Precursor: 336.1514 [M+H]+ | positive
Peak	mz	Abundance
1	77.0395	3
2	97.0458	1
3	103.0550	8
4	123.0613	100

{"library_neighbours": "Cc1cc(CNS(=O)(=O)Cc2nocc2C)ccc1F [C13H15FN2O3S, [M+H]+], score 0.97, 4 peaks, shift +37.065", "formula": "C20H18FN3O", "fragments": "123.0613 C8H8F+", "smiles": "Cc1ccc(F)cc1CN1CC(C#N)C2(C1)C(=O)Nc1ccccc12", "instrument": "Bruker timsTOF Pro 2", "collision_energy": "40 eV", "ccs": "178.7"}
